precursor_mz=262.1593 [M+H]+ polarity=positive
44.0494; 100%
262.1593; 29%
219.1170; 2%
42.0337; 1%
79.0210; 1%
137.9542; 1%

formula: C19H19N
fragments: 44.0494 C2H6N+
rdbe: 11
class: Dibenzocycloheptenes
smiles: CN1CCC2=C(C1)c1ccccc1Cc1ccccc12
name: Setiptiline
instrument: Orbitrap ID-X
collision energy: NCE 20/30/60 merged
